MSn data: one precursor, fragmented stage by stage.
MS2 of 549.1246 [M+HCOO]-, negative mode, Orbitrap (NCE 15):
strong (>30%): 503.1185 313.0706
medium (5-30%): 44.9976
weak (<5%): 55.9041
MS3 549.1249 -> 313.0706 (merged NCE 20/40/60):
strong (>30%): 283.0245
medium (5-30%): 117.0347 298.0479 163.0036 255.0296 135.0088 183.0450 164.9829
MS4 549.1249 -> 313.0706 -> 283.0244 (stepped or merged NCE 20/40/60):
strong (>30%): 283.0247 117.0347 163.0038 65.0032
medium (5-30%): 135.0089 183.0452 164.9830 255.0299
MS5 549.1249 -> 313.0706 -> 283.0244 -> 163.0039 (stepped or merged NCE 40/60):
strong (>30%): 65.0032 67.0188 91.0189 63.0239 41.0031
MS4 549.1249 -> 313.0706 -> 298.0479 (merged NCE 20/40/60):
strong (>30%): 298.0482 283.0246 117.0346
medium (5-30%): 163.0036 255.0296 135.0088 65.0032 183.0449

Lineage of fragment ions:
C25H25O14- -(C8H12O8)-> C17H13O6- -(C2H6)-> C15H7O6-
C25H25O14- -(C8H12O8)-> C17H13O6- -(CH3)-> C16H10O6-
Formula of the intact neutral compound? C24H24O12. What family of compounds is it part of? Flavonoids. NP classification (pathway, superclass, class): Shikimates and Phenylpropanoids > Flavonoids. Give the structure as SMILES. COC(=O)C1OC(Oc2cc3oc(-c4ccc(OC)cc4)cc(=O)c3c(O)c2OC)C(O)C(O)C1O. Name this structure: Comanthosid A. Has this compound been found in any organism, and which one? Comanthosphace japonica.
